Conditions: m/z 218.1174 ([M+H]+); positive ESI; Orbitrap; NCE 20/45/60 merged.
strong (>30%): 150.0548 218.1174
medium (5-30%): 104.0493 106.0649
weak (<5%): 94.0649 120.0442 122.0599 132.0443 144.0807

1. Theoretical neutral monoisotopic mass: 217.1103
2. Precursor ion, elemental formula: C13H16NO2+
3. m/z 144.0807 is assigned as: C10H10N+
4. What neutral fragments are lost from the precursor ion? C3H6O2 (C3H6O2 (methyl acetate or propionic acid)) to 144.0807
5. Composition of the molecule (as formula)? C13H15NO2
6. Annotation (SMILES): O=C(O)C1(c2cccnc2)CC2(CCC2)C1
